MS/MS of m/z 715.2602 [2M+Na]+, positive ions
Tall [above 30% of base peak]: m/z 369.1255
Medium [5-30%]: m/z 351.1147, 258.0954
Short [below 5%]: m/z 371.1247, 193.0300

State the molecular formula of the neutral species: C18H22N2O3S. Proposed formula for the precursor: C36H44N4NaO6S2+. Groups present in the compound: amide; methoxy; benzene ring; thiophene. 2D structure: CCc1sc(C(=O)N(C)CC(=O)Nc2ccc(OC)cc2)cc1C. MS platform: Bruker timsTOF Pro 2. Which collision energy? 60 eV. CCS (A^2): 269.1.
